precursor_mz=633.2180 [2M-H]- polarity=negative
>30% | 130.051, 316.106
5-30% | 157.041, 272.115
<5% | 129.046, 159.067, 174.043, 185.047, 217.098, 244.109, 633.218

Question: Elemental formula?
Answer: C14H15N5O4
Question: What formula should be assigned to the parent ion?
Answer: C28H29N10O8-
Question: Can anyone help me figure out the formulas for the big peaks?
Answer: 185.047 C9H5N4O-; 130.051 C5H8NO3-
Question: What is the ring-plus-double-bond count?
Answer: 10
Question: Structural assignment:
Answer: O=C(O)C1COCCN1C(=O)Cc1ccc(-n2cnnn2)cc1
Question: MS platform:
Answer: Bruker timsTOF Pro 2
Question: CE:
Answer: 20/40/60 eV combined
Question: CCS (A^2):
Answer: 242.3
